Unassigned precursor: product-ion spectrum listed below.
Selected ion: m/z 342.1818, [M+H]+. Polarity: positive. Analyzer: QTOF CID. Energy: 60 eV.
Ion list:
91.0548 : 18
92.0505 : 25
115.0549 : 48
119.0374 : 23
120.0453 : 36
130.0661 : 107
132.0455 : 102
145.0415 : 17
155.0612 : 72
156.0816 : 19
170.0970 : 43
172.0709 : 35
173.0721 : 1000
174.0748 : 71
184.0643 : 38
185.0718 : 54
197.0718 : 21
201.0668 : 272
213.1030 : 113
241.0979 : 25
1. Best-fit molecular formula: C19H23N3O3
2. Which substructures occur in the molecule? amide; benzene ring; morpholine; pyrimidine
3. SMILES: C1(C)COCCN1C(=O)CCc1nc2ccccc2c(=O)n1C1CC1
